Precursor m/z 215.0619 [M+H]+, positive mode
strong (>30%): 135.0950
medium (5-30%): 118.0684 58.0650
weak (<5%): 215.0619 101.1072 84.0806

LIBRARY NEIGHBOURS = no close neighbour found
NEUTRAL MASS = 214.0541
FORMULA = C5H15N2O3PS
NEUTRAL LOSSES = HO3P (metaphosphoric acid) to 135.0950
CLASS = Organophosphorus compounds > Organothiophosphorus compounds
NAME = amifostine
SMILES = NCCCNCCSP(=O)(O)O
INSTRUMENT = Orbitrap ID-X
COLLISION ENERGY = 20% (normalized)
